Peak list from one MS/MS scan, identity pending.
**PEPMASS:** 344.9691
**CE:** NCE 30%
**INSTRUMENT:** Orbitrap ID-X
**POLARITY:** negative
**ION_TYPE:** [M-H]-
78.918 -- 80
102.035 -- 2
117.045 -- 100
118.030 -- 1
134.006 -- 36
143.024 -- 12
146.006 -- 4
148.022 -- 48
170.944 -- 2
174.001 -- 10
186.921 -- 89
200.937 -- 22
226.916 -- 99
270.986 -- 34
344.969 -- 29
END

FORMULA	C15H11BrN2OS
SMILES	N#Cc1ccc(NC(=O)CSc2ccc(Br)cc2)cc1
